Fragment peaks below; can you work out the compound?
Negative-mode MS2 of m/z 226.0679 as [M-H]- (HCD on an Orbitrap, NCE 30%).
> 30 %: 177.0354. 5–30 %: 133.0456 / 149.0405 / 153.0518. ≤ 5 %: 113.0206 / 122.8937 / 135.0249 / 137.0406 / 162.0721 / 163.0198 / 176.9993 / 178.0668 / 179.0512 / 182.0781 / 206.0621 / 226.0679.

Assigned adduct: [M-H]-. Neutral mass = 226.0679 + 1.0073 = 227.0752 Da.
Tolerance 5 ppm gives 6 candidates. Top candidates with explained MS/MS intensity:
C6H12ClF2N5 +1.1 ppm, 89%
C8H18ClNO2S +2.2 ppm, 1%
C14H10FNO +2.4 ppm, 22%
C11H11F2NO2 -2.7 ppm, 99%
C6H17N3O2S2 -4.6 ppm, 7%
Evidence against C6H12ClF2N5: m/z 153.0518 is matched only by C9H7F2- from C11H11F2NO2.
Preferred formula C11H11F2NO2 -- -2.7 ppm, RDBE 6, strongest fragment support.
Going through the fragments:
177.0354 C10H6FO2-, loss of CH4FN
153.0518 C9H7F2-, loss of C2H3NO2
149.0405 C9H6FO-, loss of C2H4FNO
133.0456 C9H6F-, loss of C2H4FNO2
This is (3S,4R)-4-(2,4-DIFLUOROPHENYL)PYRROLIDINE-3-CARBOXYLIC ACID (C11H11F2NO2): O=C(O)C1CNCC1c1ccc(F)cc1F
